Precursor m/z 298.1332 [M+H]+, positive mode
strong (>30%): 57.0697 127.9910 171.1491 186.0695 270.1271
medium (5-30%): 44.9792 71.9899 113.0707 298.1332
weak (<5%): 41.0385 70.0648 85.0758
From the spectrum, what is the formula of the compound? C12H19N5O2S
Which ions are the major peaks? 171.1491 C9H19N2O+, 127.9910 C3H2N3OS+, 113.0707 C5H9N2O+, 70.0648 C4H8N+, 57.0697 C4H9+
Total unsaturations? 6
Predicted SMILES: CC(C)(C)C(=O)N1CCN(C(=O)Nc2cnns2)CC1
MS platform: Orbitrap ID-X
Which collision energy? merged NCE 15/20/60
